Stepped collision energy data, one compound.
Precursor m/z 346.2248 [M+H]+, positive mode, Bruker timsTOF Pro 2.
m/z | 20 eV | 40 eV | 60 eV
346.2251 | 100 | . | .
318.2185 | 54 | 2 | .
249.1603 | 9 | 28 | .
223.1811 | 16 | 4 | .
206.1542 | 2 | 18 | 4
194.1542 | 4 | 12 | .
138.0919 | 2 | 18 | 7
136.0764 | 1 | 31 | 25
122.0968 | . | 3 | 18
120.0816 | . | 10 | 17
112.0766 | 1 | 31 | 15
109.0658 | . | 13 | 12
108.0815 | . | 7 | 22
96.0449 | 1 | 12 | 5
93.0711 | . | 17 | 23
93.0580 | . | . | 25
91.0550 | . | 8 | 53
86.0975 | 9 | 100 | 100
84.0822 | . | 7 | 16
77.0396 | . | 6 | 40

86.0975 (C5H12N+) becomes the base peak at high energy, while 346.2251 (C18H28N5O2+) holds that role at low energy.
Q: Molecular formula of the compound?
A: C18H27N5O2
Q: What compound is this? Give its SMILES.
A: CCn1nncc1C(=O)N1CCC2(CC1)CC2C(=O)N1CCCCC1
Q: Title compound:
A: 6-(1-ethyl-1H-1,2,3-triazole-5-carbonyl)-1-(piperidine-1-carbonyl)-6-azaspiro[2.5]octane
